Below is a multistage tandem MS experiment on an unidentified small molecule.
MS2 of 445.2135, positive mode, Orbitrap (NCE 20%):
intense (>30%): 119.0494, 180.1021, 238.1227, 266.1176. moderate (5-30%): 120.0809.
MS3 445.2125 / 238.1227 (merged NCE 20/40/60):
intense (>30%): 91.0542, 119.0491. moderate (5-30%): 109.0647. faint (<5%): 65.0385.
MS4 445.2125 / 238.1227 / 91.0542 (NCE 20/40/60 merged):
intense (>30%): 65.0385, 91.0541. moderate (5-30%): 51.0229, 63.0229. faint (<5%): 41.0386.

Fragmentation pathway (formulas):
C27H29N2O4+, minus C11H13NO3 gives C16H16NO+, minus C9H9NO gives C7H7+
How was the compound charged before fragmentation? [M+H]+
Give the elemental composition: C27H28N2O4
Give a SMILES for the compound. COC(=O)C(Cc1ccccc1)NC(=O)C(Cc1ccccc1)NC(=O)c1ccc(C)cc1
